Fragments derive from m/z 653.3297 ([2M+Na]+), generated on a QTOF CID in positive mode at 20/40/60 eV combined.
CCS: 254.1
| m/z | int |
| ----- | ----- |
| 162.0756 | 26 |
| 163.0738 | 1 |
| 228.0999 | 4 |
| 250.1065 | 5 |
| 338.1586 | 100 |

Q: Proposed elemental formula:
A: C16H21N5O2
Q: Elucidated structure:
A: CC(C)(C(=O)O)C(NCc1nnnn1C1CC1)c1ccccc1
